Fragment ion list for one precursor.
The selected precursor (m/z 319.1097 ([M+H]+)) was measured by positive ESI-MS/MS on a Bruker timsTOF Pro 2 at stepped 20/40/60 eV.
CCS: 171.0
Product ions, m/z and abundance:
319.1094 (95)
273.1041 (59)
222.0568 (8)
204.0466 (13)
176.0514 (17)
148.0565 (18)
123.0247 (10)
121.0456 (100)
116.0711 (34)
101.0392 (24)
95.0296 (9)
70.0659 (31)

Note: [M+H]+ assumed; M = 319.1097 - 1.0073 = 318.1024 Da.
Candidates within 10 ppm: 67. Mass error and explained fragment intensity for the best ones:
C9H15FN8O2S +0.5 ppm, 100%
C13H16F2N2O5 -1.0 ppm, 88%
C16H15FN2O4 +2.6 ppm, 100%
C11H16ClFN6O2 +5.3 ppm, 91%
C10H16FN6O3P +5.9 ppm, 100%
Fragment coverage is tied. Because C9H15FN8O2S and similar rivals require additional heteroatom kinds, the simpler C16H15FN2O4 is chosen (+2.6 ppm; RDBE 10).
Reading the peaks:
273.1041 C15H14FN2O2+, loss of formic acid (or H2O + CO) (CH2O2)
204.0466 C11H7FNO2+, loss of C5H9NO2
176.0514 C10H7FNO+, loss of C6H9NO3
148.0565 C9H7FN+, loss of C7H9NO4
116.0711 C5H10NO2+, loss of C11H6FNO2
95.0296 C6H4F+, loss of C10H12N2O4
70.0659 C4H8N+, loss of C12H8FNO4; pyrrolinium (proline/pyrrolidine immonium)
For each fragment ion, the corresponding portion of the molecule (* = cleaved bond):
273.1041 *C1CCCN1C(=O)Cc1coc(-c2ccc(F)cc2)n1
204.0466 *C(=O)Cc1coc(-c2ccc(F)cc2)n1
176.0514 *Cc1coc(-c2ccc(F)cc2)n1
116.0711 *N1CCCC1C(=O)O
Name: (2R)-1-{2-[2-(4-fluorophenyl)-1,3-oxazol-4-yl]acetyl}pyrrolidine-2-carboxylic acid; Formula: C16H15FN2O4; SMILES: O=C(Cc1coc(-c2ccc(F)cc2)n1)N1CCCC1C(=O)O
Stereochemistry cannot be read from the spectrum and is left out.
